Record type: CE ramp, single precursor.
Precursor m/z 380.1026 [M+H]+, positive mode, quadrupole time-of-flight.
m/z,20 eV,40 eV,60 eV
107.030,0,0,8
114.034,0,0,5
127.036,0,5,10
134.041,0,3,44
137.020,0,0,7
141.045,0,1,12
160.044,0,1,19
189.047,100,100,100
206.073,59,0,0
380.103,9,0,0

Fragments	206.073 C10H9FN3O+; 141.045 C9H5N2+
Formula	C18H13F4N3O2
Smiles	O=C(NC(CO)c1cc(F)c(F)c(F)c1)c1ccn(-c2ccccc2F)n1
Name	1-(2-fluorophenyl)-N-[2-hydroxy-1-(3,4,5-trifluorophenyl)ethyl]-1H-pyrazole-3-carboxamide
